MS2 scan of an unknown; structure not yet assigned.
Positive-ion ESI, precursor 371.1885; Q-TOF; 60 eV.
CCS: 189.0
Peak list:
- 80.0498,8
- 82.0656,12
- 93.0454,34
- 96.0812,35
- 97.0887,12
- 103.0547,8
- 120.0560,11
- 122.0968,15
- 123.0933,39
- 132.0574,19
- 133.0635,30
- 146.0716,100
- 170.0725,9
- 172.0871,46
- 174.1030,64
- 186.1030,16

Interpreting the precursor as [M+H]+ gives M = 371.1885 - 1.0073, i.e. 370.1812 Da.
Formula: C20H23FN4O2, +1.9 ppm, RDBE 11 (one of 65 candidates at 10 ppm).
Major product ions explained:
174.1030 C10H12N3+, loss of C10H12FNO2
172.0871 C10H10N3+, loss of C10H14FNO2
146.0716 C8H8N3+, loss of C12H16FNO2
133.0635 C9H9O+, loss of C11H15FN4O
96.0812 C6H10N+, loss of C14H14FN3O2
Give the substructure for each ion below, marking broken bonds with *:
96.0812 *CN1CCCC(*)C1
Everything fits 1-(4-fluorophenoxy)-3-(3-{[1,2,4]triazolo[4,3-a]pyridin-3-yl}piperidin-1-yl)propan-2-ol, C20H23FN4O2, SMILES OC(COc1ccc(F)cc1)CN1CCCC(c2nnc3ccccn23)C1.
